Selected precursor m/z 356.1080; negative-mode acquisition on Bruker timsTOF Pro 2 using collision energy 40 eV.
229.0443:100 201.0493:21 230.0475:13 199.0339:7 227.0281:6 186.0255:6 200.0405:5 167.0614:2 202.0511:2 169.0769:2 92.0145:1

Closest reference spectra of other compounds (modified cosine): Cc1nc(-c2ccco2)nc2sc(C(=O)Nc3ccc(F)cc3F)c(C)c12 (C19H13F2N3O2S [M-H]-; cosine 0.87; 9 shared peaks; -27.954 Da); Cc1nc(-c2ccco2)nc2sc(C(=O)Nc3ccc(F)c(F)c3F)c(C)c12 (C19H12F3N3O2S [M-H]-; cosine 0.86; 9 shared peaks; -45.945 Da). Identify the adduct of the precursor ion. [M-H]-. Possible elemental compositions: C18H19N3O3S (+1.6 ppm), C10H15F4N7O3 (-5.5 ppm), C23H19NOS (-9.7 ppm); 85 CHNOPSFCl formulas within 10 ppm. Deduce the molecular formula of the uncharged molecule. C18H19N3O3S. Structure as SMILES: Cc1nc(-c2ccco2)nc2sc(C(=O)NCC3CCOC3)c(C)c12.
